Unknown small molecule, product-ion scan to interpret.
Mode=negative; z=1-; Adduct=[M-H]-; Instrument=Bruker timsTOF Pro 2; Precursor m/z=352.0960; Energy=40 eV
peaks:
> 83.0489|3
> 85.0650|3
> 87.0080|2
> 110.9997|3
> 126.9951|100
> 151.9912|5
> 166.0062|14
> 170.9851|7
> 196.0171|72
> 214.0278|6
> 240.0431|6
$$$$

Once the [M-H]- adduct is accounted for, M = 352.0960 + 1.0073 = 353.1033 Da.
formula_candidates=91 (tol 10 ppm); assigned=C17H20ClNO5; error=+0.8 ppm; rdbe=8
Here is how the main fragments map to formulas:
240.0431 C11H11ClNO3-, loss of C6H8O2
214.0278 C9H9ClNO3-, loss of C8H10O2
196.0171 C9H7ClNO2-, loss of C8H12O3
166.0062 C8H5ClNO-, loss of C9H14O4
126.9951 C6H4ClO-, loss of C11H15NO4
Q: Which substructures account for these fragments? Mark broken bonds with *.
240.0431 *Oc1ccc(Cl)cc1C(=O)N1CCOC(*)C1
126.9951 *Oc1ccc(Cl)cc1*
Formula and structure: C17H20ClNO5; O=C(O)C1CN(C(=O)c2cc(Cl)ccc2OC2CCCC2)CCO1
Remember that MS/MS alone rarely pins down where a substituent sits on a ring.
